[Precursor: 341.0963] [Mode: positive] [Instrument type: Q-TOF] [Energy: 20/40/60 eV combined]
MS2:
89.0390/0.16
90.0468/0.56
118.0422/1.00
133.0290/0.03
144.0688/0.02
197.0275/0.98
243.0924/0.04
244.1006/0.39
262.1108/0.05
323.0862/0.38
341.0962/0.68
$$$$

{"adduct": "[M+H]+", "fragments": "323.0862 C18H15N2O2S+, 197.0275 C9H9O3S+, 118.0422 C8H6O+, 90.0468 C7H6+, 89.0390 C7H5+", "formula": "C18H16N2O3S", "groups": "amide; sulfone; benzene ring; pyridine", "smiles": "CS(=O)(=O)Cc1ccc(C(=O)Nc2cccc3cccnc23)cc1", "name": "4-(methanesulfonylmethyl)-N-(quinolin-8-yl)benzamide"}
